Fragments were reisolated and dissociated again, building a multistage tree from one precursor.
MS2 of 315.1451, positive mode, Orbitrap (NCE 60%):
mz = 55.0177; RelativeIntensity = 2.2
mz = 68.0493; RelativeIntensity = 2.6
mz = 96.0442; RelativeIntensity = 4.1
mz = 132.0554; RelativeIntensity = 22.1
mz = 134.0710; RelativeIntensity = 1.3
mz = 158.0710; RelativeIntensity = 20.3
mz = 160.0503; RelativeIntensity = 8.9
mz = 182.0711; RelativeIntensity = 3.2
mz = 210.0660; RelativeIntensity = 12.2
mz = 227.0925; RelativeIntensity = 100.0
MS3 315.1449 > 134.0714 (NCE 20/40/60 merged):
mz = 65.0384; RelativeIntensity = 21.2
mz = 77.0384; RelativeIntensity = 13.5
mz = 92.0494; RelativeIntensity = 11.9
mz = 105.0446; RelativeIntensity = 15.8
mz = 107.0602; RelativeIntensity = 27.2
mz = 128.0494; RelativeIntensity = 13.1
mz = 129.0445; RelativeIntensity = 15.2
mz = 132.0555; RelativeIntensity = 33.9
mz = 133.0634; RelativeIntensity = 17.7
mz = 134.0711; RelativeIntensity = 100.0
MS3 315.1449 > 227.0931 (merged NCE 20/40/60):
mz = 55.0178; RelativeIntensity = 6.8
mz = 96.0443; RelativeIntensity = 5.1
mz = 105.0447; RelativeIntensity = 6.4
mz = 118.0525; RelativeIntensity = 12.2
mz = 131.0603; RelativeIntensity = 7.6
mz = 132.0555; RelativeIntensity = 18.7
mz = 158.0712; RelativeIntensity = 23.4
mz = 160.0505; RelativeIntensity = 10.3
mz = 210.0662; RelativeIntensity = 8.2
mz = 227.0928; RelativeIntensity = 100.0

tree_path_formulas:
C16H19N4O3+ -(C4H8O2)-> C12H11N4O+
Which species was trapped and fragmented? [M+H]+. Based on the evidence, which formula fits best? C16H18N4O3. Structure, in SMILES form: c1ccc2nc(-n3[nH]c(C)c(CCC(=O)OCC)c3=O)[nH]c2c1. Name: ethyl 3-[1-(1H-benzimidazol-2-yl)-5-hydroxy-3-methyl-1H-pyrazol-4-yl]propanoate.
